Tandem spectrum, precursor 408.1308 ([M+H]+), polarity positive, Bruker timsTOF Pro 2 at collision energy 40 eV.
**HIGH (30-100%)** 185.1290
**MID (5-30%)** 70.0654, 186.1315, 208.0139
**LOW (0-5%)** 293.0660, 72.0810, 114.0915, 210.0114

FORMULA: C17H21ClF3N3O3
SMILES: CC(C(=O)Nc1ccc(Cl)c(C(F)(F)F)c1)N(C)CC(=O)N1CCOCC1
